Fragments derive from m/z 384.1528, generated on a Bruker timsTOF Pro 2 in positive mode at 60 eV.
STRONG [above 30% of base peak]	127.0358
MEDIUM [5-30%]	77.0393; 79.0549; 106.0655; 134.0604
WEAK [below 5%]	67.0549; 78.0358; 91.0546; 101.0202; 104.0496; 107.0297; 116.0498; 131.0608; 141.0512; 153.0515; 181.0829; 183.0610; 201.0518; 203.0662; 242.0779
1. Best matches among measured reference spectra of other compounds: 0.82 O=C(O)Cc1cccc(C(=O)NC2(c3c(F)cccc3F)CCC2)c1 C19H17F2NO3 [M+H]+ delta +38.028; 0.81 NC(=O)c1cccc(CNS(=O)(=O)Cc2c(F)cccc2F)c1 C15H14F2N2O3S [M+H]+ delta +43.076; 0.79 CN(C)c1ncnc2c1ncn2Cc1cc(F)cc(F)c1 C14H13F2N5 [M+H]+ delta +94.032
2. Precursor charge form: [M+H]+
3. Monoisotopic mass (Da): 383.1445
4. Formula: C21H19F2N3O2
5. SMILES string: NC(=O)c1cccc(Cc2noc(C3(c4cc(F)cc(F)c4)CCCC3)n2)c1
